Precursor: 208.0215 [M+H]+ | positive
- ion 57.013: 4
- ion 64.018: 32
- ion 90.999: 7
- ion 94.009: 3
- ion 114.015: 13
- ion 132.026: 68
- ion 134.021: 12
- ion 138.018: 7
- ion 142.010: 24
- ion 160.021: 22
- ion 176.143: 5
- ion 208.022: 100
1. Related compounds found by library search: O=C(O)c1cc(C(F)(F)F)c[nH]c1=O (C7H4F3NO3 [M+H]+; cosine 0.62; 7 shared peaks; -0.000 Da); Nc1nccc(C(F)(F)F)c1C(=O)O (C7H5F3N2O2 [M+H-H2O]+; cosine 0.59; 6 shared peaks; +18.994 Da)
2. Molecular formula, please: C7H4F3NO3
3. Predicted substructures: carboxylic acid; pyridine; trifluoromethyl
4. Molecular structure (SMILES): O=C(O)c1ccc(C(F)(F)F)[nH]c1=O
5. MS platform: Orbitrap ID-X, MSn scans merged into one pseudo-MS2
6. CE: merged NCE 20/40/60
